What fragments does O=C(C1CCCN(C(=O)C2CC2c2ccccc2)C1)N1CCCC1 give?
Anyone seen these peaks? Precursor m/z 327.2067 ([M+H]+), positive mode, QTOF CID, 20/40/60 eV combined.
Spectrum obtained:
**abundant [over 30%]** 327.2075 [C20H27N2O2+], 183.1502 [C10H19N2O+], 145.0658 [C10H9O+], 127.0552 [C10H7+], 117.0708 [C9H9+]
**less abundant [5 to 30%]** 256.1339 [C16H18NO2+], 154.1235 [C9H16NO+], 115.0552 [C9H7+], 112.0766 [C6H10NO+], 91.0550 [C7H7+], 84.0812 [C5H10N+], 72.0812 [C4H10N+]
